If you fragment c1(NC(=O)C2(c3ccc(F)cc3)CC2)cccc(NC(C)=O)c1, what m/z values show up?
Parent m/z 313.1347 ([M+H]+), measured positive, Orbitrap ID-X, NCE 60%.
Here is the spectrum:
135.0599: 100% "C9H8F+", 115.0538: 35% "C9H7+", 133.0443: 13% "C9H6F+", 109.0443: 7% "C7H6F+", 175.0863: 7% "C10H11N2O+", 109.0755: 5% "C6H9N2+", 92.0490: 4% "C6H6N+", 157.0755: 4% "C10H9N2+", 242.0849: 4% "C14H11FN2O+", 110.0596: 3%, 147.0913: 2% "C9H11N2+"
